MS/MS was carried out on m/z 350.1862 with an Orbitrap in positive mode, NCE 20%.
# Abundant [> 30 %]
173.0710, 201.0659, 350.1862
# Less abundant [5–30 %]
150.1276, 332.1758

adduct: [M+H]+
formula: C21H23N3O2
fragments: 332.1758 C21H22N3O+, 201.0659 C11H9N2O2+, 173.0710 C10H9N2O+, 150.1276 C10H16N+
neutral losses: H2O (water) to 332.1758
smiles: c1(NC(=O)Cc2nn(C)c(=O)c3ccccc23)ccc(CCCC)cc1
